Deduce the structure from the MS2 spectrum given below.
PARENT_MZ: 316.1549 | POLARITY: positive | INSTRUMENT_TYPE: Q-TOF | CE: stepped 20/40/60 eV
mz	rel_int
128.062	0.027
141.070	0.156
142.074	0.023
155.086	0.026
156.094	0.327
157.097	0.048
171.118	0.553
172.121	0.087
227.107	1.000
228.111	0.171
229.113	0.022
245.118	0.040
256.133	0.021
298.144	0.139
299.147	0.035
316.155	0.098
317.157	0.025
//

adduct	[M+H]+
neutral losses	H2O (water) to 298.144
formula	C18H21NO4
smiles	O=C(NCCC(=O)O)c1ccc(-c2ccc(C(C)(C)C)cc2)o1
